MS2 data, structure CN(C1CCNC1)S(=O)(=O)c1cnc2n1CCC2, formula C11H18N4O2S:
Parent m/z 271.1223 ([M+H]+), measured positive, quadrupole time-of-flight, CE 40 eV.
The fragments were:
(68.050,10)
(70.066,42)
(80.050,2)
(95.061,32)
(99.092,4)
(107.061,19)
(109.076,17)
(111.056,3)
(115.033,3)
(123.056,31)
(127.033,6)
(155.028,25)
(171.023,100)
(189.034,5)
(202.065,35)
(242.097,5)
(271.123,2)
